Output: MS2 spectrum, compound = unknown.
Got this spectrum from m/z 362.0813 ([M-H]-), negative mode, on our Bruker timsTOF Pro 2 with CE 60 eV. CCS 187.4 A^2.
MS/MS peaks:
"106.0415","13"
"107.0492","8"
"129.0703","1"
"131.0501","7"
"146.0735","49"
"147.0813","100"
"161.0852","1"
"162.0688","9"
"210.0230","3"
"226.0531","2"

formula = C16H17N3O5S
smiles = c1nc(CNS(=O)(=O)c2ccc3c(c2)CC(C)(C)O3)ncc1C(=O)O
